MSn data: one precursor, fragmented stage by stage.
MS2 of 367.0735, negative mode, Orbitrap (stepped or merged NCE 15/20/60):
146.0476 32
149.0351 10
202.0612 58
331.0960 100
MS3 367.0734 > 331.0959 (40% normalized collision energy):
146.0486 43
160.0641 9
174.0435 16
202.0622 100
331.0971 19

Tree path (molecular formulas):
C16H17Cl2N4O2- -(ClH)-> C16H16ClN4O2-
1. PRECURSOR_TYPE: [M+Cl]-
2. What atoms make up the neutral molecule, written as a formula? C16H17ClN4O2
3. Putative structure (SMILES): CN(Cc1cc(Cl)cn1C)C(=O)c1ccc2[nH]c(=O)n(C)c2c1
